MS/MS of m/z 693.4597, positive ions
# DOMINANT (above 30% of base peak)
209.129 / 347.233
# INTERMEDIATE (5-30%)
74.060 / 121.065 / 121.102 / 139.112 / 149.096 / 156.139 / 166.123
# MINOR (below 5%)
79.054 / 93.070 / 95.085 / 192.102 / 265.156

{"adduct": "[2M+H]+", "formula": "C20H30N2O3", "precursor_ion": "C40H61N4O6+", "fragments": "347.233 C20H31N2O3+, 209.129 C11H17N2O2+, 156.139 C9H18NO+", "smiles": "O1CCC(NC(=O)NC(C)Cc2cccc(OC)c2)CC12CCCC2", "instrument": "Bruker timsTOF Pro 2", "collision_energy": "20/40/60 eV combined", "ccs": "269.2"}
